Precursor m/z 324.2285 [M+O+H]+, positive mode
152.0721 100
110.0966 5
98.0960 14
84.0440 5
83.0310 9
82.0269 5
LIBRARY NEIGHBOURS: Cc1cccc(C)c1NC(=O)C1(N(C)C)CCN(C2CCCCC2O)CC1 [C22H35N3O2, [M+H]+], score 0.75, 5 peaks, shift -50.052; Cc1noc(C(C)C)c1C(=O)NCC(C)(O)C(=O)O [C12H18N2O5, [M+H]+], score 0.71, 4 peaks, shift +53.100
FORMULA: C17H29N3O2
FRAGMENTS: 152.0721 C8H10NO2+; 110.0966 C7H12N+; 98.0960 C6H12N+; 84.0440 C4H6NO+; 82.0269 C4H4NO+
NAME: 3-methyl-N-[2-methyl-3-(piperidin-1-yl)propyl]-5-(propan-2-yl)-1,2-oxazole-4-carboxamide
SMILES: C1CCCN(CC(C)CNC(=O)c2c(C)noc2C(C)C)C1
INSTRUMENT: Bruker timsTOF Pro 2
COLLISION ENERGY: 60 eV
CCS: 182.3
